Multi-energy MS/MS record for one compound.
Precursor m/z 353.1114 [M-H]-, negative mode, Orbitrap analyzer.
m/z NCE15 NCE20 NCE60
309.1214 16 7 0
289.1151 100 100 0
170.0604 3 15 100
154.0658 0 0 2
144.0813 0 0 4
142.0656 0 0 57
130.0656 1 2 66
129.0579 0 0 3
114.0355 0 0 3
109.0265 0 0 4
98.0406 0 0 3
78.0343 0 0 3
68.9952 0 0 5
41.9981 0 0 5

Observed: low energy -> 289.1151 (C16H15F2N2O-) base peak; high energy -> 170.0604 (C11H8NO-) base peak.
{"fragments": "309.1214 C16H16F3N2O-, 289.1151 C16H15F2N2O-, 170.0604 C11H8NO-, 142.0656 C10H8N-, 130.0656 C9H8N-", "formula": "C17H17F3N2O3", "smiles": "O=C(Cn1c(C)cc2ccccc21)N1CCC(C(=O)O)(C(F)(F)F)C1"}
